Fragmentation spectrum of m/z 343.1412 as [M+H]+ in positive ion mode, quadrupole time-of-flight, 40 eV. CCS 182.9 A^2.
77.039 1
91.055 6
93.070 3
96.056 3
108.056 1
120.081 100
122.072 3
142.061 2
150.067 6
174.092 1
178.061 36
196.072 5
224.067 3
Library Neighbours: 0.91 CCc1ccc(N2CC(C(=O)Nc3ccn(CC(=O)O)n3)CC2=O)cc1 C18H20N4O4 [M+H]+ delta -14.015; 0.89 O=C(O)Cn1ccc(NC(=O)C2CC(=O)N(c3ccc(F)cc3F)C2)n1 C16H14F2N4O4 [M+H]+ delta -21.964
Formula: C17H18N4O4
Fragments: 196.072 C8H10N3O3+; 178.061 C8H8N3O2+; 150.067 C7H8N3O+; 120.081 C8H10N+; 91.055 C7H7+
Smiles: Cc1ccc(N2CC(C(=O)Nc3ccn(CC(=O)O)n3)CC2=O)cc1
